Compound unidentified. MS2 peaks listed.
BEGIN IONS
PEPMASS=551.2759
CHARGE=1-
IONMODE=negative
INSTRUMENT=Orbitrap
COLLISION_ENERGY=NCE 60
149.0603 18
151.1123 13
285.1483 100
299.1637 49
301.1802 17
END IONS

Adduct [M+Cl]- -> M = 551.2759 - 34.9694 = 516.3065 Da
Searched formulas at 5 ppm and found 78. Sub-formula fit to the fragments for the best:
C26H40N6O5 +0.9 ppm, 100%
C27H36N10O -1.7 ppm, 100%
C30H44O7 -4.3 ppm, 100%
Tied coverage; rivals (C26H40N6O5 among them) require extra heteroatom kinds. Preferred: C30H44O7, -4.3 ppm, RDBE 9.
Assigned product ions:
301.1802 C19H25O3-, loss of C11H19ClO4
151.1123 C10H15O-, loss of C20H29ClO6
149.0603 C9H9O2-, loss of C21H35ClO5
These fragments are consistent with Ganoderic acid A, C30H44O7 (CC(CC(=O)CC(C)C1CC(O)C2(C)C3=C(C(=O)CC12C)C1(C)CCC(=O)C(C)(C)C1CC3O)C(=O)O).
A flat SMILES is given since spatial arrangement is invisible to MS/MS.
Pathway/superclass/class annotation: Terpenoids / Triterpenoids
